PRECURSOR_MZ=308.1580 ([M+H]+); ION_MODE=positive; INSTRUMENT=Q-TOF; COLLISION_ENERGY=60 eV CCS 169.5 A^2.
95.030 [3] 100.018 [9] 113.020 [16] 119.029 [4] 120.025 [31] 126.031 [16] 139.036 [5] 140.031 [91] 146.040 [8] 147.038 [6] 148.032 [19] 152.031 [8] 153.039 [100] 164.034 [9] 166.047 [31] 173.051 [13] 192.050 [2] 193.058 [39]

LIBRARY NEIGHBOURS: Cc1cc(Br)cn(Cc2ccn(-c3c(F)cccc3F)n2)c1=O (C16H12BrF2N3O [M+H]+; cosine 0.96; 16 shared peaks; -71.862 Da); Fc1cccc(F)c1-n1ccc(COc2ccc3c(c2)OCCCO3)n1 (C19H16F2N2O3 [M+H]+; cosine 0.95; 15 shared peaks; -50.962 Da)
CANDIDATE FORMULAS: C13H20F3N3O2 (-0.1 ppm), C8H21ClF3N7 (+2.7 ppm), C16H19F2N3O (+3.6 ppm); 22 CHNOPSFCl formulas within 10 ppm
FORMULA: C16H19F2N3O
FRAGMENTS: 193.058 C10H7F2N2+; 173.051 C10H6FN2+; 113.020 C6H3F2+
SMILES: OCC1CCCN(Cc2ccn(-c3c(F)cccc3F)n2)C1
NAME: (1-{[1-(2,6-difluorophenyl)-1H-pyrazol-3-yl]methyl}piperidin-3-yl)methanol
